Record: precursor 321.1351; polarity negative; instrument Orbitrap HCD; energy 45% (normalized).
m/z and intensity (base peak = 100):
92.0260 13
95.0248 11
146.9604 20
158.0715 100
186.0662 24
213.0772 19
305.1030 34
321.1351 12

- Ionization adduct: [M-H]-
- Neutral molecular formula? C18H18N4O2
- SMILES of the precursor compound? COc1cccc(C(=O)NCc2ccnc(-c3cnn(C)c3)c2)c1
